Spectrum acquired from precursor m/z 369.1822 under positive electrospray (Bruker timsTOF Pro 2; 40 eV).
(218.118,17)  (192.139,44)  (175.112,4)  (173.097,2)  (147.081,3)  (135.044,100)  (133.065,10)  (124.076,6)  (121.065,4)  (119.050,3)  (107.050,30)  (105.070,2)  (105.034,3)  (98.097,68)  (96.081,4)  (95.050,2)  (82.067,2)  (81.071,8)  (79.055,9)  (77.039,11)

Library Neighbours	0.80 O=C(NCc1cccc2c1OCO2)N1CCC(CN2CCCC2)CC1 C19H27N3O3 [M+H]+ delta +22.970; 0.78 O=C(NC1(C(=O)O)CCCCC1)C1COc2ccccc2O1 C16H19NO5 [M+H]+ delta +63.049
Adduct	[M+H]+
Formula	C21H24N2O4
Fragments	192.139 C12H18NO+; 135.044 C8H7O2+; 98.097 C6H12N+
Name	N-[(1,3-dioxaindan-4-yl)methyl]-4-(phenoxymethyl)piperidine-1-carboxamide
Smiles	O=C(NCc1cccc2c1OCO2)N1CCC(COc2ccccc2)CC1
